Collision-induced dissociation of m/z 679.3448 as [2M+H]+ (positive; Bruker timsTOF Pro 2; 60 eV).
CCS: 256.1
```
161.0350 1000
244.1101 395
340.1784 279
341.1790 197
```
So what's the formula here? C18H21N5O2. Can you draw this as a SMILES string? O=C(c1ccc2[nH]c(=O)[nH]c2c1)N1CCCC(n2ccnc2CC)C1. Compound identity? 5-[3-(2-ethyl-1H-imidazol-1-yl)piperidine-1-carbonyl]-2,3-dihydro-1H-1,3-benzodiazol-2-one.
